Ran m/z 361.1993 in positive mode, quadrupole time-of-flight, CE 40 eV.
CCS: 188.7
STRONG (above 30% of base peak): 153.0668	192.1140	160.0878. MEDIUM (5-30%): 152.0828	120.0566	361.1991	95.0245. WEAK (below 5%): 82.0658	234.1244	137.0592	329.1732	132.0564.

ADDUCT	[M+H]+
FORMULA	C17H24N6O3
NAME	N-{[(2S,4S)-4-methoxy-1-(pyrimidin-4-yl)pyrrolidin-2-yl]methyl}-1-(2-methoxyethyl)-1H-pyrazole-3-carboxamide
SMILES	COCCn1ccc(C(=O)NCC2CC(OC)CN2c2ccncn2)n1
